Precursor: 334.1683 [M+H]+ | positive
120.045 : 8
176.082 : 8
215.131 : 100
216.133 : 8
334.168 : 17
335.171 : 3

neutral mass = 333.1601
formula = C16H20FN5O2
fragments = 215.131 C9H16FN4O+, 176.082 C9H10N3O+, 120.045 C7H6NO+
smiles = c1ccc(CC(=O)N(C)CC2CC(F)CN2c2nnc(C)o2)cn1
instrument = Bruker timsTOF Pro 2
collision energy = 20 eV
ccs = 174.5
